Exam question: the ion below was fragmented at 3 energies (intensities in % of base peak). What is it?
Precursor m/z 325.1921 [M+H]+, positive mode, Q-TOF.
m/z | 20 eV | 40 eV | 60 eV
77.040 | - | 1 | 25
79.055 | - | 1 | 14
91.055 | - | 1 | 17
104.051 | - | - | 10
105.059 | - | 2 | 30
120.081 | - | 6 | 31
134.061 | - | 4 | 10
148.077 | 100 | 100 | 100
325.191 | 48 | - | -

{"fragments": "148.077 C9H10NO+, 120.081 C8H10N+, 105.059 C7H7N+, 104.051 C7H6N+, 91.055 C7H7+, 79.055 C6H7+, 77.040 C6H5+", "formula": "C20H24N2O2", "smiles": "CN(C)c1ccc(C(=O)N2CCC(Oc3ccccc3)CC2)cc1"}
